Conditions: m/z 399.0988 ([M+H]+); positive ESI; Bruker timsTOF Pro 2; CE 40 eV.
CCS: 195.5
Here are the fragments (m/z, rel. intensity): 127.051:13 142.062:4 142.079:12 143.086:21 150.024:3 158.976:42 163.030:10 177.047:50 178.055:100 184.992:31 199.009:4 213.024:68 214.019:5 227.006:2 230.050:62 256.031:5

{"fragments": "230.050 C11H14Cl2N+, 213.024 C11H11Cl2+, 184.992 C9H7Cl2+, 178.055 C11H11Cl+, 177.047 C11H10Cl+, 158.976 C7H5Cl2+, 143.086 C11H11+, 127.051 C5H7N2O2+", "formula": "C17H20Cl2N4O3", "groups": "imide, urea, benzene ring, piperidine, aryl chloride", "smiles": "C(CNC(=O)N1CCC(c2c(Cl)cccc2Cl)CC1)N1C(=O)CNC1=O"}
